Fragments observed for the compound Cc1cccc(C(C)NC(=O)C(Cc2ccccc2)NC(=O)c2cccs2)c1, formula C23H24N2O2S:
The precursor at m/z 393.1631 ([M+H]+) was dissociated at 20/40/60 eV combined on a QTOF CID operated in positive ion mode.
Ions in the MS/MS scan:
#1 (91.0543, 135) C7H7+
#2 (103.0545, 29) C8H7+
#3 (104.0616, 25) C8H8+
#4 (110.9903, 845) C5H3OS+
#5 (117.0703, 95) C9H9+
#6 (119.0859, 1000) C9H11+
#7 (136.1125, 46) C9H14N+
#8 (230.0640, 410) C13H12NOS+
#9 (232.0618, 29)
#10 (258.0589, 238) C14H12NO2S+
#11 (260.0576, 21)
#12 (275.0847, 22) C14H15N2O2S+
Ion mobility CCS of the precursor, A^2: 197.9
